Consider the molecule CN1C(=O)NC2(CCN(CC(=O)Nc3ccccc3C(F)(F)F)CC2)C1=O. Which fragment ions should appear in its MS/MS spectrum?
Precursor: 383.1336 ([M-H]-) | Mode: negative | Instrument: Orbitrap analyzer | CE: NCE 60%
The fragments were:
Peak m/z: 41.998 81.045 94.066 109.040 120.025 135.061 140.031 160.037 166.061 194.092
norm. int.: 3 8 2 4 4 5 6 100 32 26
